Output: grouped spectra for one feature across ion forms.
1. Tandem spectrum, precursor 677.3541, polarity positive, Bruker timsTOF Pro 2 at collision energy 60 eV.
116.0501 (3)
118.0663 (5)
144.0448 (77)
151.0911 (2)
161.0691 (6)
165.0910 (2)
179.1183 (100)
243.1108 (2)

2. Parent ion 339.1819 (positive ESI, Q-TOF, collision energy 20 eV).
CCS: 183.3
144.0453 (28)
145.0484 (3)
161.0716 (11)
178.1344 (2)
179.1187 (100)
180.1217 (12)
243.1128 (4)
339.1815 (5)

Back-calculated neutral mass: 338.1734 from 677.3541 as [2M+H]+; 338.1746 from 339.1819 as [M+H]+.
FORMULA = C19H22N4O2
FRAGMENTS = from the [2M+H]+ precursor, 179.1183 C10H15N2O+; 161.0691 C9H9N2O+; 144.0448 C9H6NO+; 118.0663 C8H8N+; 116.0501 C8H6N+
SMILES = CCn1cc(C2OCCCC2NC(=O)c2cccc3[nH]ccc23)cn1
